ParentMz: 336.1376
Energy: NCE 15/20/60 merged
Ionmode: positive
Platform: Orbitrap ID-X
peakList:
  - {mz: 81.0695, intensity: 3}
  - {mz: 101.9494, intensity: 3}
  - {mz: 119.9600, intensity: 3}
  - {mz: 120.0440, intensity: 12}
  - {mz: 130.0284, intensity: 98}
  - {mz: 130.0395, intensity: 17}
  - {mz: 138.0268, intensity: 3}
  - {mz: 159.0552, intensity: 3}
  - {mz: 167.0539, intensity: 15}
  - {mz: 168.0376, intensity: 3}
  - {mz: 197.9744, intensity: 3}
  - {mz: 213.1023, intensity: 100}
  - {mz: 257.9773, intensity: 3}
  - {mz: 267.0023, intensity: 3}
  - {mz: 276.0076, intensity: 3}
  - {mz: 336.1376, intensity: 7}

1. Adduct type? [M+H]+
2. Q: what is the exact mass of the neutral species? 335.1304
3. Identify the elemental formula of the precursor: C16H22N3O3S+
4. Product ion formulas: 213.1023 C13H13N2O+, 120.0440 C7H6NO+, 81.0695 C6H9+
5. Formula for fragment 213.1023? C13H13N2O+
6. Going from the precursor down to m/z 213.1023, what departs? C3H9NO2S
7. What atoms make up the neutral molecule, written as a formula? C16H21N3O3S
8. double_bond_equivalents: 8
9. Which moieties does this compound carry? amide; nitrile; sulfonamide; benzene ring; piperidine
10. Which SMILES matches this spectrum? CCS(=O)(=O)N(C)C1CCN(C(=O)c2cccc(C#N)c2)CC1
